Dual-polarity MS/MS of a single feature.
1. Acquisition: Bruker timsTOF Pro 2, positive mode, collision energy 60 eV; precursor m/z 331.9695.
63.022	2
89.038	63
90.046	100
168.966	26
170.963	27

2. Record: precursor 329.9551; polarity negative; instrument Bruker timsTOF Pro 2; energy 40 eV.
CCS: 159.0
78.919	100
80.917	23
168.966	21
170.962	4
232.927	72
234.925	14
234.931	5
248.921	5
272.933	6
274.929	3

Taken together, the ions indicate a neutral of 330.9622 from 331.9695 as [M+H]+, 330.9624 from 329.9551 as [M-H]-.
{"formula": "C10H10BrN3O3S", "fragments": "from the [M-H]- precursor, 234.931 C6H6BrNO2S-, 232.927 C7H6BrO2S-, 168.966 C7H6Br-, 78.919 Br-", "smiles": "Cc1ccc(Br)cc1S(=O)(=O)Nc1nonc1C"}
